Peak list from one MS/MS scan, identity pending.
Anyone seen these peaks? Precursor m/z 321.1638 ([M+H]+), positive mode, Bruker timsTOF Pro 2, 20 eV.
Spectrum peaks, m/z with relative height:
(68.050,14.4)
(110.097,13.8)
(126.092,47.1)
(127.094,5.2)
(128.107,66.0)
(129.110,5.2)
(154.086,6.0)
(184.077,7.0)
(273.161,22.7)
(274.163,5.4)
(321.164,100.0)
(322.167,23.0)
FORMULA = C17H24N2O2S
SMILES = CSCc1cccc(CNC(=O)N2C3CCC2CC(O)C3)c1
